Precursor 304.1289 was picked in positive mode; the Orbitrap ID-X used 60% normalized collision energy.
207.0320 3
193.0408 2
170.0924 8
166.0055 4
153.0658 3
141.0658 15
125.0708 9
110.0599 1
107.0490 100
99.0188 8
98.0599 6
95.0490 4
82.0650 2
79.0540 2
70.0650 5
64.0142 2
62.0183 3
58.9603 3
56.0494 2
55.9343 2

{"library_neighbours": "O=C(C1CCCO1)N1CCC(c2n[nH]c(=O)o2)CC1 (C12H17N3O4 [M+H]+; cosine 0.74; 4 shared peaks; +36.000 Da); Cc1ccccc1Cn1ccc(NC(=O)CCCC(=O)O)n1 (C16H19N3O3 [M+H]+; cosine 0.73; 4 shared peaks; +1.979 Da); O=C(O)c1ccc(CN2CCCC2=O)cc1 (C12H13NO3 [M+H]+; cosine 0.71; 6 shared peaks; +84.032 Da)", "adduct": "[M+H]+", "formula": "C15H17N3O4", "groups": "amide, imide, phenol, urea, benzene ring, piperidine", "smiles": "O=C1NC(=O)C2(CCCN(C(=O)Cc3ccc(O)cc3)C2)N1"}
